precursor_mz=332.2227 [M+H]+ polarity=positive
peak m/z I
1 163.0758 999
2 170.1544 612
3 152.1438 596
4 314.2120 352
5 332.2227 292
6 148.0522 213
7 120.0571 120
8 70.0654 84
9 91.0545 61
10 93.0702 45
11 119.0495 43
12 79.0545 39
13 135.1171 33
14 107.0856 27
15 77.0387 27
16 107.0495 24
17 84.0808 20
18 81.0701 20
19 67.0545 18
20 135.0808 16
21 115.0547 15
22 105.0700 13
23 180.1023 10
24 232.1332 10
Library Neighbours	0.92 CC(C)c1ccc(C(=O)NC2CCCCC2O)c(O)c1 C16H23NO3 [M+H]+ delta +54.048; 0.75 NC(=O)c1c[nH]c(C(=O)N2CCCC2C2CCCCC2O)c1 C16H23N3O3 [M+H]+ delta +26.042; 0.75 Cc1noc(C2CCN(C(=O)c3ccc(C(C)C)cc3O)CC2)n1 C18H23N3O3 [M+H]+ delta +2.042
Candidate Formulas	C20H29NO3 (+2.1 ppm), C15H30ClN5O (+4.6 ppm), C17H33NO3S (-8.1 ppm); 13 CHNOPSFCl formulas within 10 ppm
Formula	C20H29NO3
Precursor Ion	C20H30NO3+
Smiles	CC(C)c1ccc(C(=O)N2CCCC2C2CCCCC2O)c(O)c1
Instrument	Bruker timsTOF Pro 2
Collision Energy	stepped 20/40/60 eV
Ccs	184.3
